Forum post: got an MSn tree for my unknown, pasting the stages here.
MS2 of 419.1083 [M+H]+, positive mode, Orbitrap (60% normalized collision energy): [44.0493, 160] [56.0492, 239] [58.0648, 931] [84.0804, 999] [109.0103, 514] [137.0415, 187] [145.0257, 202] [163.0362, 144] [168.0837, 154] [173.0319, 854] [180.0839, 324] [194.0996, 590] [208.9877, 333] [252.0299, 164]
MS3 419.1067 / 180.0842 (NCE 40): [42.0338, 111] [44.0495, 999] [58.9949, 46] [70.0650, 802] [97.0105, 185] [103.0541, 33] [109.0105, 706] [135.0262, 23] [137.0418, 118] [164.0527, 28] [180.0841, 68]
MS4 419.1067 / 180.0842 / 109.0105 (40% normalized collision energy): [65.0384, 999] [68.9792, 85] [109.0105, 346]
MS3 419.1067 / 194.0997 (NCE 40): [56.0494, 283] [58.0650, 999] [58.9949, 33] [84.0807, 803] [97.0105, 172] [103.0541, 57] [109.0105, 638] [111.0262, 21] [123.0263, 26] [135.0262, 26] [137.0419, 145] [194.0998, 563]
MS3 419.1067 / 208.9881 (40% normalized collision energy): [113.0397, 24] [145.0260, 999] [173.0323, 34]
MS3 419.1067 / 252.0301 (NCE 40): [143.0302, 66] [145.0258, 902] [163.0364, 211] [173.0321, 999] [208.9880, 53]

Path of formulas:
C18H22F3N2O2S2+, minus C8H8F3NO2S gives C10H14NS+, minus C4H9N gives C6H5S+
C18H22F3N2O2S2+, minus C7H6F3NO2S gives C11H16NS+
C18H22F3N2O2S2+, minus C11H18N2S gives C7H4F3O2S+
C18H22F3N2O2S2+, minus C9H13NS gives C9H9F3NO2S+
FORMULA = C18H21F3N2O2S2
SMILES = O=S(=O)(NCCN1CCC(c2cccs2)CC1)c1ccc(C(F)(F)F)cc1
